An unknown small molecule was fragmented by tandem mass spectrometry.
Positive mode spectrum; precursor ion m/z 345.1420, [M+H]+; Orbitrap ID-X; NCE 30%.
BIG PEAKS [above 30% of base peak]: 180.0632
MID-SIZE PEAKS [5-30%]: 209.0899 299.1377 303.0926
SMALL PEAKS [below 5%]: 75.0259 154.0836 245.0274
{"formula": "C16H19F3N2O3", "smiles": "C1CN(C(=O)NCC(C(=O)O)c2ccccc2)CCC1C(F)(F)F"}
